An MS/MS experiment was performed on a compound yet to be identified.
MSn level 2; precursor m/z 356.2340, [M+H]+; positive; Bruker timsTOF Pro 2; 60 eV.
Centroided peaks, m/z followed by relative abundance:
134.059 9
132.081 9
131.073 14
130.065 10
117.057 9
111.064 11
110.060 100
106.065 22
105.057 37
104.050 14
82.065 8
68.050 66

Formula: C21H29N3O2
Name: N-[(3,5-dimethyl-1,2-oxazol-4-yl)methyl]-5-(3,5-dimethylpiperidine-1-carbonyl)-2-methylaniline
Smiles: Cc1ccc(C(=O)N2CC(C)CC(C)C2)cc1NCc1c(C)noc1C
